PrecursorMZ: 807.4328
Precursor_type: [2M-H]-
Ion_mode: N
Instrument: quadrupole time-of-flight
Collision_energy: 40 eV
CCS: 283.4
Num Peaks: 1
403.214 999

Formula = C24H28N4O2
Fragments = 403.214 C24H27N4O2-
